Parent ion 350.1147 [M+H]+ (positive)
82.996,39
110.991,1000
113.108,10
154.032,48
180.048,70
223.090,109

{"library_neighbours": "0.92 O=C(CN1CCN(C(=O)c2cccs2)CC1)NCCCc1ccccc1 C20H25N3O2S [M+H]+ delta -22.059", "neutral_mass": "349.1072", "formula": "C14H18F3N3O2S", "smiles": "CC(C(=O)NCC(F)(F)F)N1CCN(C(=O)c2ccsc2)CC1", "instrument": "Bruker timsTOF Pro 2", "collision_energy": "40 eV", "ccs": "182.1"}
